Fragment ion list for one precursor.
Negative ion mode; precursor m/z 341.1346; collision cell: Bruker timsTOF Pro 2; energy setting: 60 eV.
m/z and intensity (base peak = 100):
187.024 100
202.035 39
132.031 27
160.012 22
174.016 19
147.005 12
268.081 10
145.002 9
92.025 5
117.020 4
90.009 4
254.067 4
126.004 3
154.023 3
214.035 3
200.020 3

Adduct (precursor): [M-H]-
What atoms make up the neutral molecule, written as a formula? C14H17F3N6O
Inferred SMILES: CCC1(CC)CNC(=O)C1Nc1cc(C(F)(F)F)nc2ncnn12
